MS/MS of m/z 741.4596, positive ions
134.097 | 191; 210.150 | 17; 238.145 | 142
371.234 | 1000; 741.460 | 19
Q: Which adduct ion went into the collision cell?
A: [2M+H]+
Q: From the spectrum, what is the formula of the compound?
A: C22H30N2O3
Q: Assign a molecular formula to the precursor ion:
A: C44H61N4O6+
Q: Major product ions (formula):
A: 371.234 C22H31N2O3+; 238.145 C13H20NO3+; 134.097 C9H12N+
Q: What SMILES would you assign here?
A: Cc1cccc(N2CC(C(=O)N3CCC(C4CCOC4)CC3)CC2=O)c1C
Q: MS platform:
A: Bruker timsTOF Pro 2
Q: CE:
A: 20/40/60 eV combined
Q: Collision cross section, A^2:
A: 278.7
